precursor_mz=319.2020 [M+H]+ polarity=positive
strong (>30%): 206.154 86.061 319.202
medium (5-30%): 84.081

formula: C18H26N2O3
fragments: 206.154 C13H20NO+; 86.061 C4H8NO+; 84.081 C5H10N+
rdbe: 7
groups: amide; secondary amine; benzene ring; piperidine; morpholine
smiles: Cc1ccc(C)c(OC2CCN(C(=O)C3COCCN3)CC2)c1
instrument: Bruker timsTOF Pro 2
collision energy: 20 eV
ccs: 177.5
